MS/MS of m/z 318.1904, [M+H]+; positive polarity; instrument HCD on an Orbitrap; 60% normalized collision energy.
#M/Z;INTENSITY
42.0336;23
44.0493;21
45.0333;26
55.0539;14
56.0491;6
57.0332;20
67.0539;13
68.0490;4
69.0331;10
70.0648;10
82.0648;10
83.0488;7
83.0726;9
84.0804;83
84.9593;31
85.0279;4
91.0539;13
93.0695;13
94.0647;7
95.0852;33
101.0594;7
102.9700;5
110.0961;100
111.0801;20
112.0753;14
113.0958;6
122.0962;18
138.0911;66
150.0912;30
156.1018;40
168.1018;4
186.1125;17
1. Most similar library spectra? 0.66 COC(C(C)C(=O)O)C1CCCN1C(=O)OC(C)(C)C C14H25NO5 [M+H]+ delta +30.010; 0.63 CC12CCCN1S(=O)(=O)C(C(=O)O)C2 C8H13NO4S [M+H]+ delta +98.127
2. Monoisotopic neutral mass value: 317.1838
3. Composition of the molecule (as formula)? C15H27NO6
4. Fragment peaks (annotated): 156.1018 C8H14NO2+, 138.0911 C8H12NO+, 110.0961 C7H12N+, 95.0852 C7H11+, 84.0804 C5H10N+
5. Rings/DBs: 3
6. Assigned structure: COCOC(C(C)C(=O)O)C1CCCN1C(=O)OC(C)(C)C
7. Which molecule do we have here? Monomethyl auristatin E intermediate-2
